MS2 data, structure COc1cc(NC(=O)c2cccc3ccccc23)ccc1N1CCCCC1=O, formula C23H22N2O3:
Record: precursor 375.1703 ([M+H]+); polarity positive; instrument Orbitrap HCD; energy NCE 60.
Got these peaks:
m/z	intensity	annotation
145.0645	145	C10H9O+
155.0487	999	C11H7O+
155.0607	150	C10H7N2+
